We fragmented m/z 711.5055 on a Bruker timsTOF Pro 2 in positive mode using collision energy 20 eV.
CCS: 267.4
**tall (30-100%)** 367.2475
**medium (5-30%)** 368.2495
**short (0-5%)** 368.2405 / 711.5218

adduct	[2M+Na]+
formula	C20H32N4O
fragments	367.2475 C20H32N4NaO+
